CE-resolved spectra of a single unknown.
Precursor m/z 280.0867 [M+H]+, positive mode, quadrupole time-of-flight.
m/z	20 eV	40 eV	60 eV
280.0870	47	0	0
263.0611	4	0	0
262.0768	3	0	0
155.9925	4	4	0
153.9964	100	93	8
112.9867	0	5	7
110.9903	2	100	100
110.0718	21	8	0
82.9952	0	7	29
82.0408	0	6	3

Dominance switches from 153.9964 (C6H4NO2S+) to 110.9903 (C5H3OS+) across the collision energy range.
fragments: 153.9964 C6H4NO2S+, 110.9903 C5H3OS+, 110.0718 C5H8N3+, 82.9952 C4H3S+
formula: C11H13N5O2S
name: N2-[(1-ethyl-1H-1,2,4-triazol-5-yl)methyl]thiophene-2,5-dicarboxamide
smiles: CCn1ncnc1CNC(=O)c1ccc(C(N)=O)s1
